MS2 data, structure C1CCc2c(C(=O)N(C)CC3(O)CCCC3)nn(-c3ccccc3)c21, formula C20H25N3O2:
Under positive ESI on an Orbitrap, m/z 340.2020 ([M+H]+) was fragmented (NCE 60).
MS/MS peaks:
**big peaks** 211.0869 / 229.0974
**mid-size peaks** 81.0699 / 117.0574 / 143.0732 / 155.0605 / 183.0920
**small peaks** 79.0543 / 95.0492 / 156.0810 / 167.0731
